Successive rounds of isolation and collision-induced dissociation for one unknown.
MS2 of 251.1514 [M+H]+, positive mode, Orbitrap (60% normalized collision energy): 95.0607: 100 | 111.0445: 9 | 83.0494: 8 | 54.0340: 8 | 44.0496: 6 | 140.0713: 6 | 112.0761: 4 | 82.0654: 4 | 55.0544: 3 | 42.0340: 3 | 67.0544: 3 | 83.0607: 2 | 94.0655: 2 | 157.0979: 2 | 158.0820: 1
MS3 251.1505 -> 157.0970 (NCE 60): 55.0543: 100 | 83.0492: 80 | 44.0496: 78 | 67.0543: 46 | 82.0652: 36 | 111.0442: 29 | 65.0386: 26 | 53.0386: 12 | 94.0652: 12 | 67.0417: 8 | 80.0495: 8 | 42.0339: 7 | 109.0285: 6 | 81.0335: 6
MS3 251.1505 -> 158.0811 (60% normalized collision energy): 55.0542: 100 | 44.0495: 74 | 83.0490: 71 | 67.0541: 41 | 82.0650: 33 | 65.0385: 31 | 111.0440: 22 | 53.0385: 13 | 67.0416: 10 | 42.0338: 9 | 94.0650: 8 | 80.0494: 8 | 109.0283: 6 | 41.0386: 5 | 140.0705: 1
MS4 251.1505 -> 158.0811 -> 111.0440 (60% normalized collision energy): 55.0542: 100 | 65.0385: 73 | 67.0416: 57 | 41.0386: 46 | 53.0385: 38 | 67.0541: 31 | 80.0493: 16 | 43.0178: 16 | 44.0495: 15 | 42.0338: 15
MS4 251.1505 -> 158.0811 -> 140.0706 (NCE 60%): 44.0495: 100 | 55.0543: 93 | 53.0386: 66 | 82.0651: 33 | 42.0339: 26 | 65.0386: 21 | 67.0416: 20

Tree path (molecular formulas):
C12H19N4O2+ -(C5H6N2)-> C7H13N2O2+
1. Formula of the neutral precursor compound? C12H18N4O2
2. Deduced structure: Cc1[nH]cnc1CNC(=O)C12CNCC1COC2
